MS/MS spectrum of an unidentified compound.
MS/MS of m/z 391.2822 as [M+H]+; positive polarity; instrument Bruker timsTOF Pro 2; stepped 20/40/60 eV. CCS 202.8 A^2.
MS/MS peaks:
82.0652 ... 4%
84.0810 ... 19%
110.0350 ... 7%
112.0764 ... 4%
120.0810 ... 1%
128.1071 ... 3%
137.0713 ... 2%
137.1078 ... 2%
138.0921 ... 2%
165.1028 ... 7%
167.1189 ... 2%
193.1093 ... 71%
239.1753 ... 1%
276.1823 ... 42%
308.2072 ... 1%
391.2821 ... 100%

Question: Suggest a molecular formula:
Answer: C20H34N6O2
Question: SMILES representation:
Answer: C1CC(n2nnc(C(=O)N3CCCC3CN3CC(C)OC(C)C3)c2C)CCN1
